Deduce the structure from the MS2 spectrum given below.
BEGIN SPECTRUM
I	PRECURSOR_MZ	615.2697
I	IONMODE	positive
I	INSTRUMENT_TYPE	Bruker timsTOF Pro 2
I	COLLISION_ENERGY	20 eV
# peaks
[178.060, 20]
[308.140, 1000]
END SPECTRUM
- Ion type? [2M+H]+
- What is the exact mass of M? 307.1321
- Molecular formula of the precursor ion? C36H35N6O4+
- Peak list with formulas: 308.140 C18H18N3O2+
- Which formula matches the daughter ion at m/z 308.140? C18H18N3O2+
- What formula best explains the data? C18H17N3O2
- how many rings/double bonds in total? 12
- Which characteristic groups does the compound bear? amide, benzene ring, imidazole
- Title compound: N-(2-methyl-2,3-dihydro-1H-inden-2-yl)-2-oxo-2,3-dihydro-1H-1,3-benzodiazole-5-carboxamide
- Compound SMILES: CC1(NC(=O)c2ccc3[nH]c(=O)[nH]c3c2)Cc2ccccc2C1
